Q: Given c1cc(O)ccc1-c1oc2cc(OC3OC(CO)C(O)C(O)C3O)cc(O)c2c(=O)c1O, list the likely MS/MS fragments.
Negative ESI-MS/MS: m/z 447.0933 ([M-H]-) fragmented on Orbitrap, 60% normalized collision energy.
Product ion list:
# MAJOR [> 30 %]
285.0399 [C15H9O6-] / 284.0319 [C15H8O6-] / 257.0448 [C14H9O5-] / 151.0030 [C7H3O4-]
# MODERATE [5–30 %]
229.0498 / 213.0549 / 169.0135 / 164.0108 [C8H4O4-] / 107.0133 [C6H3O2-] / 83.0133 [C4H3O2-] / 63.0235 [C5H3-]
# MINOR [≤ 5 %]
241.0501 [C14H9O4-] / 240.0420 [C14H8O4-] / 185.0600 / 163.0030 [C8H3O4-] / 65.0028 [C4HO-]
